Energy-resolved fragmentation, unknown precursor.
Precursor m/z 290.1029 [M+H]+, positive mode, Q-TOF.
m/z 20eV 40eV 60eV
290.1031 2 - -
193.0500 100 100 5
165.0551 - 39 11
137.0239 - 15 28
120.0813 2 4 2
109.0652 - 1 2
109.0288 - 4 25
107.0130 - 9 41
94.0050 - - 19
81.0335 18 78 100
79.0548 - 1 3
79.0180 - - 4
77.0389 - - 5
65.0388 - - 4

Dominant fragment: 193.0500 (C10H9O4+) at low energy, 81.0335 (C5H5O+) at high energy.
{"fragments": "193.0500 C10H9O4+; 165.0551 C9H9O3+; 137.0239 C7H5O3+; 109.0288 C6H5O2+; 107.0130 C6H3O2+; 81.0335 C5H5O+", "formula": "C15H15NO5", "smiles": "COc1cc(C(=O)NCc2ccco2)cc2c1OCCO2"}
